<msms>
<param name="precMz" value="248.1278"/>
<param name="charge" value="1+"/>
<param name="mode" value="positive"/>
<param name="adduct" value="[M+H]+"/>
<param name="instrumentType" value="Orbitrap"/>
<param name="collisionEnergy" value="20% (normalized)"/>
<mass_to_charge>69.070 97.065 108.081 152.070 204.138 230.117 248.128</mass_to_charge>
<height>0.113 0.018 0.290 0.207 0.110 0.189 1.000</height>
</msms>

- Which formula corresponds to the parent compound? C14H17NO3
- SMILES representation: Cc1cc(NC(=O)C2CCCC2)ccc1C(=O)O
